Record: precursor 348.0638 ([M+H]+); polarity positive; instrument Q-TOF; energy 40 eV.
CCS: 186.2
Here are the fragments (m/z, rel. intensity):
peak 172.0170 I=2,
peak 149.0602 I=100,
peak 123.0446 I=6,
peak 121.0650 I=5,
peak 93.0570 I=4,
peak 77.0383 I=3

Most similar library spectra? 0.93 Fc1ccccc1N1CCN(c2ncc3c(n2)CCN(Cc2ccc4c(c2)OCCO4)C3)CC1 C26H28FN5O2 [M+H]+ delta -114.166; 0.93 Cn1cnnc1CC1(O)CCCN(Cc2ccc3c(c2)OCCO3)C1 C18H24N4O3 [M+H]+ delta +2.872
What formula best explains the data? C17H14ClNO5
Do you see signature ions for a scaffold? 77.0383 = phenyl
Top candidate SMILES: O=C(Cc1ccc2c(c1)OCCO2)Nc1cc(Cl)cc(C(=O)O)c1
